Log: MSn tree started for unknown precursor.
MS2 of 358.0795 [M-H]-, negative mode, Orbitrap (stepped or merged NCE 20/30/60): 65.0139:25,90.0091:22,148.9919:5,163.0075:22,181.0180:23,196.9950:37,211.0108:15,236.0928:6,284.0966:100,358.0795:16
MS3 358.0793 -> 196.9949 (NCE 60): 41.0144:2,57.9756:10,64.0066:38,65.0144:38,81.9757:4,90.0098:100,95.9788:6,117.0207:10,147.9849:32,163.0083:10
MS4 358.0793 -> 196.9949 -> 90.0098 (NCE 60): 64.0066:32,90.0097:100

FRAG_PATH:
C16H16N5OS2- -(C10H11NO)-> C6H5N4S2-
What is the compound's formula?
C16H17N5OS2
Structure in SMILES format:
CSc1nc(N)nc(SCC(=O)Nc2c(C)cccc2C)c1C#N
